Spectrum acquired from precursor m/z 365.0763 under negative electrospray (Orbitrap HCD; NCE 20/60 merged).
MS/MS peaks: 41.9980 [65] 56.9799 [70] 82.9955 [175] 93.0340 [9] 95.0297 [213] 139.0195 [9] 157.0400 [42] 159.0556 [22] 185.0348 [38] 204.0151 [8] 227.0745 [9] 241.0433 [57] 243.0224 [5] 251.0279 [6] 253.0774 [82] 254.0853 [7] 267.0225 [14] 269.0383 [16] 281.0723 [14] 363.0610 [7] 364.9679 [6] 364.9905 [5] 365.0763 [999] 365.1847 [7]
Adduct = [M-H]-
Formula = C20H15FN2O2S
Smiles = O=C(Nc1ccc2c(c1)N(C(=O)c1cccs1)CC2)c1ccc(F)cc1
